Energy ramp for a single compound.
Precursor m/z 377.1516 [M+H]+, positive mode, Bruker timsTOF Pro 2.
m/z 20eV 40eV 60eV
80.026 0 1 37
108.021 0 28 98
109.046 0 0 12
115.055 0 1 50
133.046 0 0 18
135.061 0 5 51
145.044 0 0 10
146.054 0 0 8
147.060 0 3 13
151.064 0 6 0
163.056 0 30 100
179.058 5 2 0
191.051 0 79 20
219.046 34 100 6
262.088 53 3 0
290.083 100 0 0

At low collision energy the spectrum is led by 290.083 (C15H13FNO4+); at high energy, 163.056 (C10H8FO+) takes over.
For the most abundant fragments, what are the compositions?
290.083 C15H13FNO4+, 262.088 C14H13FNO3+, 219.046 C12H8FO3+, 191.051 C11H8FO2+, 163.056 C10H8FO+, 147.060 C10H8F+, 109.046 C7H6F+, 108.021 C6H4O2+
Provide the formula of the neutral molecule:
C19H21FN2O5
Please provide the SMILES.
CN(CC(=O)N1CCOCC1)C(=O)c1ccc(COc2ccc(F)cc2)o1
